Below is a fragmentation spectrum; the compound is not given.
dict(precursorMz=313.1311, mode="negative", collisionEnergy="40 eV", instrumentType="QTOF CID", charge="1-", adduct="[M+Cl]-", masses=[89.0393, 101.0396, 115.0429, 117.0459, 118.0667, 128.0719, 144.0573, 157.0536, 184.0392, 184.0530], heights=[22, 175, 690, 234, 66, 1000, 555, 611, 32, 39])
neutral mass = 278.1630
precursor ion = C15H22ClN2O3-
fragments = 128.0719 C6H10NO2-, 118.0667 C8H8N-, 117.0459 C7H5N2-
formula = C15H22N2O3
rdbe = 6
groups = amide, imide
smiles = O=C(CC1=CCCCC1)NCCN1C(=O)CCCC1=O
name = 2-(cyclohex-1-en-1-yl)-N-[2-(2,6-dioxopiperidin-1-yl)ethyl]acetamide
